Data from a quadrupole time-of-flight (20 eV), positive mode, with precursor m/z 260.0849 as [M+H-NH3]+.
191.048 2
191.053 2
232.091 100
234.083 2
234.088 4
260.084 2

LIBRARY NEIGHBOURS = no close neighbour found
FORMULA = C13H16N4OS
PRECURSOR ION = C13H14N3OS+
FRAGMENTS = 232.091 C12H14N3S+
NEUTRAL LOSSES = CO (carbon monoxide) to 232.091
SMILES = CCC(Sc1nnc(-c2ccc(C)cc2)[nH]1)C(N)=O
